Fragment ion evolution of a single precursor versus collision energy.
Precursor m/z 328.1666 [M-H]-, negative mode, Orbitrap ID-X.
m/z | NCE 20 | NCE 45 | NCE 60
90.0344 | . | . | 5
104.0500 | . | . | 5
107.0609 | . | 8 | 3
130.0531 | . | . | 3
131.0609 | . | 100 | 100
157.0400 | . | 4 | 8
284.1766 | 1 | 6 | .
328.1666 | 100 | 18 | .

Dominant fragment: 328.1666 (C18H22N3O3-) at low energy, 131.0609 (C8H7N2-) at high energy.
FRAGMENTS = 131.0609 C8H7N2-
FORMULA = C18H23N3O3
SMILES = Cc1cccc2nc(C(=O)N3CCCC(C(C)(C)C(=O)O)C3)cn12
NAME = 2-methyl-2-(1-{5-methylimidazo[1,2-a]pyridine-2-carbonyl}piperidin-3-yl)propanoic acid
